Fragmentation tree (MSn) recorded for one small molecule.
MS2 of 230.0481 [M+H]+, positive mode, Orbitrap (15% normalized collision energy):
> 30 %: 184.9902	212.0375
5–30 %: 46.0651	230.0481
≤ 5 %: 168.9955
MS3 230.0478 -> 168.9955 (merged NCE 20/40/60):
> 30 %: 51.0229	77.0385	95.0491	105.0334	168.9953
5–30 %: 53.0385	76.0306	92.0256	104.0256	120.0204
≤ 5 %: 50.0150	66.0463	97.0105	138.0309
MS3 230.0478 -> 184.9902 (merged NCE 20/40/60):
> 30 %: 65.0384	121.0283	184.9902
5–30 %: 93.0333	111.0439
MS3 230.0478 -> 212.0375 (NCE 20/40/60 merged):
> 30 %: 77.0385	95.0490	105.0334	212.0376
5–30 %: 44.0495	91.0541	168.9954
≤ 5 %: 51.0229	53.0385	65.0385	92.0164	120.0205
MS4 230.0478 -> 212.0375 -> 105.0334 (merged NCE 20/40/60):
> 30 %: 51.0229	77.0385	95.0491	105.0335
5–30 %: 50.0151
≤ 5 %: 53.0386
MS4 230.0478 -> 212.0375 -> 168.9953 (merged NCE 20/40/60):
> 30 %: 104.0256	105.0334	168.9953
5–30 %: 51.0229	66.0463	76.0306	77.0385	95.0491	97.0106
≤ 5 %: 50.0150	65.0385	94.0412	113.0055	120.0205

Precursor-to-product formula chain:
C9H12NO4S+ -(C2H7NO)-> C7H5O3S+
C9H12NO4S+ -(C2H7N)-> C7H5O4S+
C9H12NO4S+ -(H2O)-> C9H10NO3S+ -(C2H5NO2S)-> C7H5O+
C9H12NO4S+ -(H2O)-> C9H10NO3S+ -(C2H5N)-> C7H5O3S+
Q: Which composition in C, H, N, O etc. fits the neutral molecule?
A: C9H11NO4S
Q: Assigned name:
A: 2-(dimethylsulfamoyl)benzoic acid
Q: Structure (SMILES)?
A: CN(C)S(=O)(=O)c1ccccc1C(=O)O
